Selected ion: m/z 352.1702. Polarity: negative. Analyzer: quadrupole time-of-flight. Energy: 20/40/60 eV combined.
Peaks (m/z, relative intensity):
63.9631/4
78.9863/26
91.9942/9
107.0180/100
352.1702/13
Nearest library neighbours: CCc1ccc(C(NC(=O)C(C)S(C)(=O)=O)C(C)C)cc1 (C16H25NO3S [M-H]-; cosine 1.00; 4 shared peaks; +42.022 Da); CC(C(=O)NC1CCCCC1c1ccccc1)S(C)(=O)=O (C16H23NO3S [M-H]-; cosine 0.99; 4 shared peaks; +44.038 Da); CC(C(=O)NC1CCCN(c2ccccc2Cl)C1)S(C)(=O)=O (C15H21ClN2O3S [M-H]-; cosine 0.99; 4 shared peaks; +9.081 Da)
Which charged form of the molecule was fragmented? [M-H]-
Formula: C17H27N3O3S
Any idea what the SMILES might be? CC(CN1CCN(c2ccccc2)CC1)NC(=O)C(C)S(C)(=O)=O
